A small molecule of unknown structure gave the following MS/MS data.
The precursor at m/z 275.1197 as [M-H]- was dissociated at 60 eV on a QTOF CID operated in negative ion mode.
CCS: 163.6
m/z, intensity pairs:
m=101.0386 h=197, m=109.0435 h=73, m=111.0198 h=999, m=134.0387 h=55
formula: C15H17FN2O2
groups: lactam; benzene ring; piperazine; aryl fluoride
smiles: C=CCCC1NC(=O)C(Cc2cccc(F)c2)NC1=O
